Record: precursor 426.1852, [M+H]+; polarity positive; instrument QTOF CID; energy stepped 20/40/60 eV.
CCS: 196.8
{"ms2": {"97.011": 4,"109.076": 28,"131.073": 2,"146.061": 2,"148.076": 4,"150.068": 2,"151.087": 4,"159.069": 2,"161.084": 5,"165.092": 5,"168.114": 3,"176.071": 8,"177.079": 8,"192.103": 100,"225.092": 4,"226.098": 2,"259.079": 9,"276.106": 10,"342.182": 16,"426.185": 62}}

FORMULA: C23H27N3O3S
SMILES: c1(C2c3cc(OC)c(OC)cc3CCN2C(=O)CCc2cn(C)nc2C)cccs1
